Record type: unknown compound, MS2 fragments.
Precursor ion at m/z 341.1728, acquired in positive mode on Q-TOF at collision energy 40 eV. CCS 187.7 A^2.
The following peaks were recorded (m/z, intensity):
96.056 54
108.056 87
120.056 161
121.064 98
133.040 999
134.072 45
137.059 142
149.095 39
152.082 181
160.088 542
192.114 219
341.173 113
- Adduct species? [M+H]+
- Which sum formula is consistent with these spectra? C17H20N6O2
- Enter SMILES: COC1CC(CNC(=O)c2ccc(C#N)n2C)N(c2ccncn2)C1
